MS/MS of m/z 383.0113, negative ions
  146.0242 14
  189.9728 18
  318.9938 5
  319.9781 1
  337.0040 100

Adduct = [M+HCOO]-
Formula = C14H11ClN2O4S
Fragments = 337.0040 C14H10ClN2O4S-, 189.9728 C6H5ClNO2S-, 146.0242 C8H4NO2-
Class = Organoheterocyclic compounds > Isoindoles and derivatives > Isoindolines
Name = chlorthalidone
Smiles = NS(=O)(=O)c1cc(C2(O)NC(=O)c3ccccc32)ccc1Cl
Instrument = Orbitrap ID-X
Collision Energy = 20% (normalized)
